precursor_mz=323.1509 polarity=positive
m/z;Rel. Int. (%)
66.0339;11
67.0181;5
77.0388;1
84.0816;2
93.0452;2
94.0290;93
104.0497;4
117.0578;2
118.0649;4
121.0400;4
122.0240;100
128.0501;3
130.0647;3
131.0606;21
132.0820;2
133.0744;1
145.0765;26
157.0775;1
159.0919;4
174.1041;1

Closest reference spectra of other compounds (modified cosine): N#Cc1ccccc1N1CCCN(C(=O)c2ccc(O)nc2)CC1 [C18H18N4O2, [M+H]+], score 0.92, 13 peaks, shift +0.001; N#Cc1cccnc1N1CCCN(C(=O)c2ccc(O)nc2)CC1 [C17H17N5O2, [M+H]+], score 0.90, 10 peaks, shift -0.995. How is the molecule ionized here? [M+H]+. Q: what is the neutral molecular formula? C18H18N4O2. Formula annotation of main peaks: 159.0919 C10H11N2+, 145.0765 C9H9N2+, 131.0606 C8H7N2+, 122.0240 C6H4NO2+, 118.0649 C8H8N+, 94.0290 C5H4NO+, 67.0181 C4H3O+, 66.0339 C4H4N+. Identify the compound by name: 2-[4-(2-hydroxypyridine-3-carbonyl)-1,4-diazepan-1-yl]benzonitrile. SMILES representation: c1ccc(C#N)c(N2CCCN(C(=O)c3cccnc3O)CC2)c1. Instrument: Bruker timsTOF Pro 2. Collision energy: 60 eV. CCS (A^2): 170.8.
